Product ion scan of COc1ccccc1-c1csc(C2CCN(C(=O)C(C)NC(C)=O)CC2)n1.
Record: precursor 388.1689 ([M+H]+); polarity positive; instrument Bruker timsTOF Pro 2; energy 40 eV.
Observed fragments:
strong (>30%): 275.122
medium (5-30%): 180.048 192.049 258.096 273.106
weak (<5%): 86.060 126.038 165.034 194.064 204.048 232.080 241.134 243.072 246.096
